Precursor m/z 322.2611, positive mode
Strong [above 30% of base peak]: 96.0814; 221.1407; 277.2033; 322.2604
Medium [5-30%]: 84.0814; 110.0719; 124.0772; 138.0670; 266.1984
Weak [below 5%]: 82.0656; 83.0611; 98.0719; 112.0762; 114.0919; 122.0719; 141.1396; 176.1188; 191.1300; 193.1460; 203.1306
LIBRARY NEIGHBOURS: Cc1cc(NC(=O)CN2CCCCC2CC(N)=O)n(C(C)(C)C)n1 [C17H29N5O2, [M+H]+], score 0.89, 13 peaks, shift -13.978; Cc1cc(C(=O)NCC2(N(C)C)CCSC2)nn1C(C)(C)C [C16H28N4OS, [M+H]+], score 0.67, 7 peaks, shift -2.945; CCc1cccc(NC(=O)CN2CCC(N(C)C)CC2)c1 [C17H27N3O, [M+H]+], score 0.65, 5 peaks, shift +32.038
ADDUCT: [M+H]+
CANDIDATE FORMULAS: C14H32FN5O2 (-0.6 ppm), C15H36N3O2P (-2.1 ppm), C16H36ClN3O (-2.7 ppm), C17H31N5O (+3.0 ppm), C16H35NO5 (+7.2 ppm); 6 CHNOPSFCl formulas within 10 ppm
FORMULA: C17H31N5O
SMILES: C(C(=O)Nc1cc(C)nn1C(C)(C)C)N1CCCC(N(C)C)C1
NAME: N-(1-tert-butyl-3-methyl-1H-pyrazol-5-yl)-2-[3-(dimethylamino)piperidin-1-yl]acetamide
INSTRUMENT: Bruker timsTOF Pro 2
COLLISION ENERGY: stepped 20/40/60 eV
CCS: 184.3
